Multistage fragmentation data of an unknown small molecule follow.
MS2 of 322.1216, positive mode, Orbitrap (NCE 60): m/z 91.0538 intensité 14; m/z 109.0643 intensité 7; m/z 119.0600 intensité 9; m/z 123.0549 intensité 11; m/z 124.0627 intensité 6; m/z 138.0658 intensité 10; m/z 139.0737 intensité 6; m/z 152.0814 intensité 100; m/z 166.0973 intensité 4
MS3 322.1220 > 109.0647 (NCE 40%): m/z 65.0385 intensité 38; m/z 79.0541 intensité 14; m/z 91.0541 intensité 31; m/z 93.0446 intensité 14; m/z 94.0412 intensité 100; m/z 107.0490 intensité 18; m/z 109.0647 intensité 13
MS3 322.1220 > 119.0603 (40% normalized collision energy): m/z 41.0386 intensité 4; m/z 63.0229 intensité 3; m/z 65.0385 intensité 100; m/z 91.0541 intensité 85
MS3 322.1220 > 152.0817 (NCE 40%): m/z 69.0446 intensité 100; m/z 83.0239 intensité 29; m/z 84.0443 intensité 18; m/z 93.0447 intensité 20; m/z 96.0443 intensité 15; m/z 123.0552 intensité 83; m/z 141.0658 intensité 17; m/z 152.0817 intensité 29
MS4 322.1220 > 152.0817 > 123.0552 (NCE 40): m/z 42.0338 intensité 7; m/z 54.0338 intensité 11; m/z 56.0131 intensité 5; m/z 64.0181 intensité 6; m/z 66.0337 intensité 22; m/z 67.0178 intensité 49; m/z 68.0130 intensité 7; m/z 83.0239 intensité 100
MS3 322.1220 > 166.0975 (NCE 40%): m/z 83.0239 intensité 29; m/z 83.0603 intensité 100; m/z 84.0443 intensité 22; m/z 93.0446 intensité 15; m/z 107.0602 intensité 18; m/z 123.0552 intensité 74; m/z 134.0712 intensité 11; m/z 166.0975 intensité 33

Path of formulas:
C15H20N3O3S+ -(C8H13NO3S)-> C7H7N2+
C15H20N3O3S+ -(C8H10O2S)-> C7H10N3O+ -(CH3N)-> C6H7N2O+
C15H20N3O3S+ -(C7H8O2S)-> C8H12N3O+
{"adduct": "[M+H]+", "formula": "C15H19N3O3S", "smiles": "CCN(c1nc(C)cc(OC)n1)S(=O)(=O)c1ccc(C)cc1"}
